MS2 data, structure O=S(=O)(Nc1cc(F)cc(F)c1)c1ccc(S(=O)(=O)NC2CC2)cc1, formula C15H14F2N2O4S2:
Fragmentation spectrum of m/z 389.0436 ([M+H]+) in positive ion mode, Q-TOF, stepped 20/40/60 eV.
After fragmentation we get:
# above 30% of base peak
75.023 [C6H3+], 154.047, 169.070, 204.061, 268.025, 389.045 [C15H15F2N2O4S2+]
# 5-30%
76.031 [C6H4+], 127.036, 168.063, 184.056, 203.054, 252.030
Ion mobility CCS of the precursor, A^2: 187.6
